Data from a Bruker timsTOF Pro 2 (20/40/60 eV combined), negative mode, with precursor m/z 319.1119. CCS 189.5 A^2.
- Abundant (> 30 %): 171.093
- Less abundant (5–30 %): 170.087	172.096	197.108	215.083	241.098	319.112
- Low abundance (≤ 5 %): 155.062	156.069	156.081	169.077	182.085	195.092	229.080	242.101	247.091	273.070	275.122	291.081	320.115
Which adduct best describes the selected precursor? [M-H]-. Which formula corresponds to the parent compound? C16H20N2O3S. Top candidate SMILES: CCS(=O)CCNc1c(C(=O)O)cnc2c(C)c(C)ccc12.
